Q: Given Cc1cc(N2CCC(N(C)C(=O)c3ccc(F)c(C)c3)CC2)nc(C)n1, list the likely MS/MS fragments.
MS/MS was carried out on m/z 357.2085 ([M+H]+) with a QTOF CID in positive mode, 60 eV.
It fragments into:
190.1347 <11>, 162.1032 <5>, 150.1034 <3>, 150.0718 <3>, 148.0876 <3>, 137.0407 <37>
136.0876 <100>, 109.0452 <20>, 108.0685 <7>, 107.0607 <8>, 95.0608 <3>, 83.0289 <2>
CCS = 195.7
